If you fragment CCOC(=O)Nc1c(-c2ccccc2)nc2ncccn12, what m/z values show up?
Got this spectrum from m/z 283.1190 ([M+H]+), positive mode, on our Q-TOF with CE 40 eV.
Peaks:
**Dominant, >30%** 182.072, 184.088, 237.078 [C13H9N4O+]
**Intermediate, 5-30%** 79.030, 106.040, 209.083 [C12H9N4+], 211.098 [C12H11N4+]
**Minor, <5%** 106.066, 194.072 [C12H8N3+], 255.088 [C13H11N4O2+]
Ion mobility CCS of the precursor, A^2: 163.7
